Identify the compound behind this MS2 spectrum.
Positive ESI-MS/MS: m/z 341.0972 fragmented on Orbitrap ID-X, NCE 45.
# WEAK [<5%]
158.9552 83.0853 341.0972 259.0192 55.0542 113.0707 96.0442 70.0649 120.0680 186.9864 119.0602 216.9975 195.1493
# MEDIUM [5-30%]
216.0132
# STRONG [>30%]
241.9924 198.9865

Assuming [M+H]+, subtracting the adduct gives 341.0972 - 1.0073 = 340.0899 Da for the neutral.
Elemental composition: C14H21BrN4O, +0.1 ppm, RDBE 6.
What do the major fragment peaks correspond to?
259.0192 C8H12BrN4O+, loss of C6H10
241.9924 C8H9BrN3O+, loss of C6H13N
216.0132 C7H11BrN3+, loss of C7H11NO
198.9865 C7H8BrN2+, loss of C7H14N2O
158.9552 C4H4BrN2+, loss of C10H18N2O
113.0707 C5H9N2O+, loss of C9H13BrN2
96.0442 C5H6NO+, loss of C9H16BrN3
83.0853 C6H11+, loss of C8H11BrN4O
55.0542 C4H7+, loss of C10H15BrN4O
Putative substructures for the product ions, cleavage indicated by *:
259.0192 *NC(=O)N1CC(Cn2cc(Br)cn2)C1
241.9924 *C(=O)N1CC(Cn2cc(Br)cn2)C1
216.0132 *N1CC(Cn2cc(Br)cn2)C1
198.9865 *CC(C*)Cn1cc(Br)cn1
The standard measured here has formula C14H21BrN4O and structure O=C(NC1CCCCC1)N1CC(Cn2cc(Br)cn2)C1.
